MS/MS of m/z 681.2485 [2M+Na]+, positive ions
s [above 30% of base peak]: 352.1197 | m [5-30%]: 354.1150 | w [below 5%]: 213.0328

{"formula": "C18H20ClN3O", "smiles": "Cn1cc(C(=O)N2CCCC3(CC3)C2)c(-c2ccccc2Cl)n1", "instrument": "Bruker timsTOF Pro 2", "collision_energy": "60 eV", "ccs": "251.8"}
